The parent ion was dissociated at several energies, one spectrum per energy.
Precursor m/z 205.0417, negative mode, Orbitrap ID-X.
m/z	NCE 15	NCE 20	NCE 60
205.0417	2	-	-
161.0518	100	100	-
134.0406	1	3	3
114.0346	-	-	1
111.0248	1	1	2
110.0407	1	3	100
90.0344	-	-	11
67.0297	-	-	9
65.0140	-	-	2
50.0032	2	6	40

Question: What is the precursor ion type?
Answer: [M-H]-
Question: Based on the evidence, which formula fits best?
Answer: C10H7FN2O2
Question: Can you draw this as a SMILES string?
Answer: O=C(O)c1cc(F)ccc1-n1ccnc1
Question: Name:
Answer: 5-fluoro-2-(1H-imidazol-1-yl)benzoic acid
